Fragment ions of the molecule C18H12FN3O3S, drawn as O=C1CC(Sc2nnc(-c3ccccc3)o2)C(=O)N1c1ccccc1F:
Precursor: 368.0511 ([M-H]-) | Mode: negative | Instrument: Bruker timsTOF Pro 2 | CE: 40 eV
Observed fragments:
strong (>30%): 201.997 [C10H4NO2S-] 150.002 222.004 [C10H5FNO2S-]
medium (5-30%): 158.006 [C9HFNO-] 134.041 [C8H5FN-] 145.043 118.029 [C7H4NO-] 158.011
Collision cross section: 184.2
